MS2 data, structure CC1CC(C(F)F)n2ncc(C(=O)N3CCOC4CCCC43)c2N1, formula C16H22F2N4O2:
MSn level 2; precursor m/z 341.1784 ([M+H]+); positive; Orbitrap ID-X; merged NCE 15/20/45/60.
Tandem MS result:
94.040 = 0.036; 110.035 = 0.154; 128.107 = 0.148; 136.051 = 0.232; 154.061 = 0.093; 172.032 = 0.137; 214.079 = 1.000; 341.178 = 0.445
